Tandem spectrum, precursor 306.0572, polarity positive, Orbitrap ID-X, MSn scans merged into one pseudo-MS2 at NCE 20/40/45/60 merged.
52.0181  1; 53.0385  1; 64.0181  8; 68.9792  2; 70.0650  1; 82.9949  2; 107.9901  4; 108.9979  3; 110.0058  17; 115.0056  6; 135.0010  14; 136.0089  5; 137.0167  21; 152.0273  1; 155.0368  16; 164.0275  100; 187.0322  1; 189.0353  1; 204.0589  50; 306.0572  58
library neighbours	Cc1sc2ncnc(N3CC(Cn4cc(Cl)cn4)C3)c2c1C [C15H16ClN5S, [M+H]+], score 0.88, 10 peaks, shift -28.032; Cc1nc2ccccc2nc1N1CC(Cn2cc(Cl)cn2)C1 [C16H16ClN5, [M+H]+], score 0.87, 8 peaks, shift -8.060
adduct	[M+H]+
candidate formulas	C13H11F4NOS (+0.6 ppm), C13H12ClN5S (-0.9 ppm), C7H11ClF3N5O3 (-1.1 ppm), C10H18ClF2NOS2 (+4.2 ppm), C8H16ClNO9 (-4.7 ppm); 34 CHNOPSFCl formulas within 5 ppm
formula	C13H12ClN5S
smiles	c1(Cl)cnn(CC2CN(c3ncnc4ccsc34)C2)c1
name	4-chloro-1-[(1-{thieno[3,2-d]pyrimidin-4-yl}azetidin-3-yl)methyl]-1H-pyrazole
